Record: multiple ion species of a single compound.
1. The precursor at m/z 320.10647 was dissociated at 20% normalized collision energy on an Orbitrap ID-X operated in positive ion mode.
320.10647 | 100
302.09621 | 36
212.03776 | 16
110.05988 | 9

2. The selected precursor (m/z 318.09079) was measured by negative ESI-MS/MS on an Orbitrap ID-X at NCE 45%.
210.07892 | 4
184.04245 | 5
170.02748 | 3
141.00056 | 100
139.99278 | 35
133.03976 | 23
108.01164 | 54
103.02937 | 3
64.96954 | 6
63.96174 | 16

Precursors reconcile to 319.0992 from 320.10647 as [M+H]+, 319.0981 from 318.09079 as [M-H]-.
- Molecular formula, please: C15H17N3O3S
- Which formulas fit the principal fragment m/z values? from the [M+H]+ precursor, 302.09621 C15H16N3O2S+; 212.03776 C9H10NO3S+
- Which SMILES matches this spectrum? CN(C)S(=O)(=O)c1ccc(C(=O)NCc2ccccn2)cc1
